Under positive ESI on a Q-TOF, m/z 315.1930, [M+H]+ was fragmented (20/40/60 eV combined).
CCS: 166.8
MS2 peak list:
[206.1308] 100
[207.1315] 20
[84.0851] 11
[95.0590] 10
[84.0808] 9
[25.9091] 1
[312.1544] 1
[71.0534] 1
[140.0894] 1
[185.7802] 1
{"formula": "C16H22N6O", "smiles": "Cn1cc(CC(=O)N2CCCC2Cn2cc(C3CC3)nn2)cn1"}
